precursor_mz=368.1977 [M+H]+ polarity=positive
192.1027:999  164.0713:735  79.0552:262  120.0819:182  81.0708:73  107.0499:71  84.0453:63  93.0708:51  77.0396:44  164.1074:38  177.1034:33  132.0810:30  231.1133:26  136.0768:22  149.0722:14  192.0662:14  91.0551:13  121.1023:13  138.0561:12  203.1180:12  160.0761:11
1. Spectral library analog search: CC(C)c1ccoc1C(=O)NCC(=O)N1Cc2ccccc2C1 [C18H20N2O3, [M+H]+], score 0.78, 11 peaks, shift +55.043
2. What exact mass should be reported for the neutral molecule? 367.1896
3. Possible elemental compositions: C14H31ClN5O2P (+0.1 ppm), C21H25N3O3 (+2.3 ppm), C16H23F2N7O (-7.6 ppm); 46 CHNOPSFCl formulas within 10 ppm
4. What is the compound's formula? C21H25N3O3
5. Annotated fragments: 192.1027 C11H14NO2+; 164.0713 C9H10NO2+; 120.0819 C8H10N+; 107.0499 C7H7O+; 93.0708 C7H9+; 84.0453 C4H6NO+; 81.0708 C6H9+; 79.0552 C6H7+
6. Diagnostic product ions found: 77.0396 = phenyl
7. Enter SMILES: O=C(NCC(=O)N1CCc2ccccc21)C1CC=CCC1C(=O)NC1CC1
8. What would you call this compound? N1-cyclopropyl-N2-[2-(2,3-dihydro-1H-indol-1-yl)-2-oxoethyl]cyclohex-4-ene-1,2-dicarboxamide
9. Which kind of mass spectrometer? Bruker timsTOF Pro 2
10. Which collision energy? 40 eV
11. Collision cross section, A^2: 197.0
